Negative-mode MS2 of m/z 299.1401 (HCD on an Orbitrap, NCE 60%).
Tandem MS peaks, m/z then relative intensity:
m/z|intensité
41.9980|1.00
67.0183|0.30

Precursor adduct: [M-H]-
Neutral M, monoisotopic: 300.1474
What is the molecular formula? C17H20N2O3
Molecular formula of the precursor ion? C17H19N2O3-
Structure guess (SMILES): Cc1ccc(C(=O)NCCCNC(=O)c2ccco2)cc1C
Which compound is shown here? N-{3-[(3,4-dimethylbenzoyl)amino]propyl}-2-furamide
